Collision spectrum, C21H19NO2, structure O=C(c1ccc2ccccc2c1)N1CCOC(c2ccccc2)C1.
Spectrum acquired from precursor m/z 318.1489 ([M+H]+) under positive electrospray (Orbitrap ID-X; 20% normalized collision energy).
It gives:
  {72.0442, 3%}
  {146.0962, 2%}
  {153.0697, 6%}
  {155.0489, 100%}
  {199.0751, 10%}
  {231.1168, 6%}
  {300.1381, 9%}
  {318.1484, 43%}
